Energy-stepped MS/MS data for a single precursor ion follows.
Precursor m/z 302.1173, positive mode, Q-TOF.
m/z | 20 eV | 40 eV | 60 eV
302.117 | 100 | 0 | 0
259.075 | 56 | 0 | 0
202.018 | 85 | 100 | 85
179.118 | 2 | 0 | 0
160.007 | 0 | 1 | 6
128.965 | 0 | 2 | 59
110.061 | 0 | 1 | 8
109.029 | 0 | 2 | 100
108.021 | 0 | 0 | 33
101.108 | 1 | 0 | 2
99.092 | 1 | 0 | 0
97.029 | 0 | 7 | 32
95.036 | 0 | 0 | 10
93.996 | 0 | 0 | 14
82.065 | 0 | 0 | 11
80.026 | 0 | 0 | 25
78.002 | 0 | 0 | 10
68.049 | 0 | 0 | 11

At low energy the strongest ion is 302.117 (C12H20N3O4S+), but at high energy 109.029 (C6H5O2+) outgrows it.
Which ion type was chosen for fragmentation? [M+H]+. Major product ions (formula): 259.075 C10H15N2O4S+, 202.018 C7H8NO4S+, 109.029 C6H5O2+, 93.996 CH4NO2S+, 82.065 C5H8N+, 68.049 C4H6N+. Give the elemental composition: C12H19N3O4S. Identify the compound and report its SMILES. CNS(=O)(=O)c1cc(C(=O)N2CCCNCC2)c(C)o1.
